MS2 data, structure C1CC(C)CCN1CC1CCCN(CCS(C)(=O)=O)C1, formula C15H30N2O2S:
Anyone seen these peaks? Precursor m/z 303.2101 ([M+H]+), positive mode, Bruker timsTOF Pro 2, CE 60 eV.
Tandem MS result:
(70.066,0.66)
(82.066,0.24)
(96.082,0.19)
(97.089,0.20)
(107.017,0.19)
(110.097,0.47)
(112.113,1.00)
(150.059,0.84)
